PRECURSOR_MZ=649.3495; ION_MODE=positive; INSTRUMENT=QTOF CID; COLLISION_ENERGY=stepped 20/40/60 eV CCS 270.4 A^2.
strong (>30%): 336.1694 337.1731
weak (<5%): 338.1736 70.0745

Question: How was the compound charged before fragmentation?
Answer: [2M+Na]+
Question: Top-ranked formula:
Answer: C18H23N3O2
Question: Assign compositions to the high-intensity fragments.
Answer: 336.1694 C18H23N3NaO2+
